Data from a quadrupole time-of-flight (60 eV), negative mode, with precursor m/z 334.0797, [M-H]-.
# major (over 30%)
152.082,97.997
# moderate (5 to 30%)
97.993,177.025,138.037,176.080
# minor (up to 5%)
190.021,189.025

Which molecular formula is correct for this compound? C16H18ClN3OS
Formula, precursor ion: C16H17ClN3OS-
Give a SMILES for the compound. O=C(Nc1ncc(Cc2cccc(Cl)c2)s1)C1CCCNC1
